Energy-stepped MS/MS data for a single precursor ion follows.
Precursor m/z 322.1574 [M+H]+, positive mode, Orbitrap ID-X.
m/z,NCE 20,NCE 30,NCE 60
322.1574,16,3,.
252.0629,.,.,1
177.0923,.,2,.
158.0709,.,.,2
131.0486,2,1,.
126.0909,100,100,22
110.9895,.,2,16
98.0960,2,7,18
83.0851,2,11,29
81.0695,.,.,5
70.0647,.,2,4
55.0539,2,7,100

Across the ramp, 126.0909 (C7H12NO+) is the base peak at the low end and 55.0539 (C4H7+) at the high end.
- What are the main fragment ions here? 126.0909 C7H12NO+; 110.9895 C5H3OS+; 98.0960 C6H12N+; 83.0851 C6H11+; 55.0539 C4H7+
- Which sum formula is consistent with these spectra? C16H23N3O2S
- Propose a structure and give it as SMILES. O=C(c1cccs1)N1CCN(C(=O)N2CCCCCC2)CC1
